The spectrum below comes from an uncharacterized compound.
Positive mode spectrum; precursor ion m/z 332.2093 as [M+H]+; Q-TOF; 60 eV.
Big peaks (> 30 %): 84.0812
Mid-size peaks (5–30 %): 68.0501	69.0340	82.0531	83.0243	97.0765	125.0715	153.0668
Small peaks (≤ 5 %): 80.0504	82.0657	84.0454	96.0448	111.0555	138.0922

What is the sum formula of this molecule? C17H25N5O2
Resolved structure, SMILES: Cc1cc(C)n(C2CCCN(C(=O)CCCc3nc(C)no3)C2)n1
